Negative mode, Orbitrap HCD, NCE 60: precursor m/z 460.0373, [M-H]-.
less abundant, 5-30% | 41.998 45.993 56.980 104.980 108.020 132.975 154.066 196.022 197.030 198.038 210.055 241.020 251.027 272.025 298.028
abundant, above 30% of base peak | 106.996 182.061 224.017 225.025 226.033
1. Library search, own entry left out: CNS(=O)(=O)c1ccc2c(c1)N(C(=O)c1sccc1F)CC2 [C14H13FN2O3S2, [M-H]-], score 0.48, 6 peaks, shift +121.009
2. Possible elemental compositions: C13H7F4N9O6 (-2.1 ppm), C18H15N5O6S2 (-3.9 ppm), C21H9ClF5N5 (-4.5 ppm); 195 CHNOPSFCl formulas within 5 ppm
3. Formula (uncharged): C18H15N5O6S2
4. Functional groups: amide, methoxy, nitro, sulfonamide, benzene ring, thiophene
5. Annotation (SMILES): COc1nccnc1NS(=O)(=O)c1ccc(NC(=O)C=Cc2ccc([N+](=O)[O-])s2)cc1
6. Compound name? Necrosulfonamide
